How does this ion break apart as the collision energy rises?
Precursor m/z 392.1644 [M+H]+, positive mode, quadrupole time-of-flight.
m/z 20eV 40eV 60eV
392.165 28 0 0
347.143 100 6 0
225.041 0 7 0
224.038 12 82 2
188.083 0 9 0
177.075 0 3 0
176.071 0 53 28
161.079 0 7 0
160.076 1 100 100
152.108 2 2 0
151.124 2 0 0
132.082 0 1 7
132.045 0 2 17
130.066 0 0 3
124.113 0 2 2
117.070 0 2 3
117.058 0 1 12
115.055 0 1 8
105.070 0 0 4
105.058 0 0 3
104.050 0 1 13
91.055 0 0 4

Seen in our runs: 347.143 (C18H23N2O3S+) tops the low-energy scan, 160.076 (C10H10NO+) tops the high-energy scan.
Label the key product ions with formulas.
347.143 C18H23N2O3S+, 224.038 C10H10NO3S+, 160.076 C10H10NO+, 132.045 C8H6NO+, 117.058 C8H7N+, 104.050 C7H6N+
Assigned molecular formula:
C19H25N3O4S
Candidate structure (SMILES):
NC(=O)C1CC2CCCCC2N1S(=O)(=O)c1ccc(N2CCCC2=O)cc1
